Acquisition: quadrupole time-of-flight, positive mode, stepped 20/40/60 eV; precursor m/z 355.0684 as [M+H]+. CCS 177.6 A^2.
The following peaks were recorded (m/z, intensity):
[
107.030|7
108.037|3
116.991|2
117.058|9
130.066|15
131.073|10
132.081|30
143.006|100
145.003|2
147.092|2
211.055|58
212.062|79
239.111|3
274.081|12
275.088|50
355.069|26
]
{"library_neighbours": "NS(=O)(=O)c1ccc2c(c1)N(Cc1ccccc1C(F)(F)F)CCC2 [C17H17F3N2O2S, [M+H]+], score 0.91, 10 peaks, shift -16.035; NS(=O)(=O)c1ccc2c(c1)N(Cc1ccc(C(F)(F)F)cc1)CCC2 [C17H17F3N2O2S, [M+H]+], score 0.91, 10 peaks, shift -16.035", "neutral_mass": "354.0605", "candidate_formulas": "C9H7F5N8O2 (-0.3 ppm), C16H16ClFN2O2S (+1.7 ppm), C15H21Cl2FO2S (-3.4 ppm), C18H15N2O2PS (+5.5 ppm), C10H21ClFO8P (-10.0 ppm); 145 CHNOPSFCl formulas within 10 ppm", "formula": "C16H16ClFN2O2S", "precursor_ion": "C16H17ClFN2O2S+", "fragments": "274.081 C16H14ClFN+, 143.006 C7H5ClF+, 132.081 C9H10N+", "smiles": "NS(=O)(=O)c1ccc2c(c1)N(Cc1cccc(Cl)c1F)CCC2"}
